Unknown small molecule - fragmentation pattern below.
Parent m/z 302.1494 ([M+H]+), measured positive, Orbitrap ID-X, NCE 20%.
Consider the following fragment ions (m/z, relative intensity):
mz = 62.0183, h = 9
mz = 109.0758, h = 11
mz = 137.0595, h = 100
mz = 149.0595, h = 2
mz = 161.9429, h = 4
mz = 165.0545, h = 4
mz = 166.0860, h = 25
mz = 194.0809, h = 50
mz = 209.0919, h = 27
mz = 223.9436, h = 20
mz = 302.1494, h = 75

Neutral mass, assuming [M+H]+: 302.1494 - 1.0073 = 301.1421 Da.
16 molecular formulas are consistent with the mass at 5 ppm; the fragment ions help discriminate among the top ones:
C10H20N7O2P +1.7 ppm, 55%
C16H19N3O3 -1.7 ppm, 87%
C9H16FN9O2 +3.4 ppm, 55%
Given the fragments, C16H19N3O3 is the most plausible formula (-1.7 ppm; RDBE 9).
Formulas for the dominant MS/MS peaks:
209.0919 C10H13N2O3+, loss of C6H7N
194.0809 C10H12NO3+, loss of C6H8N2
166.0860 C9H12NO2+, loss of C7H8N2O
137.0595 C8H9O2+, loss of C8H11N3O
109.0758 C6H9N2+, loss of C10H11NO3
Q: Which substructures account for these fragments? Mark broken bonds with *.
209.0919 *NCc1cccc(OC)c1OCC(N)=O
194.0809 *Cc1cccc(OC)c1OCC(N)=O
109.0758 *NCc1cccnc1
What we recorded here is 2-(2-methoxy-6-{[(pyridin-3-ylmethyl)amino]methyl}phenoxy)acetamide, with formula C16H19N3O3 and SMILES COc1cccc(CNCc2cccnc2)c1OCC(N)=O.
Remember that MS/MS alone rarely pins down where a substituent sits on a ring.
